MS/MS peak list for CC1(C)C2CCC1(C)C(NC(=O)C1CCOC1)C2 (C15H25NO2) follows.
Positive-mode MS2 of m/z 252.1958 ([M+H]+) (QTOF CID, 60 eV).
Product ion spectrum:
BIG PEAKS: 81.0702; 79.0546
MID-SIZE PEAKS: 95.0863; 77.0387; 67.0545; 93.0703
SMALL PEAKS: 91.0545; 66.0469; 65.0388; 69.0335
Collision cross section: 159.6
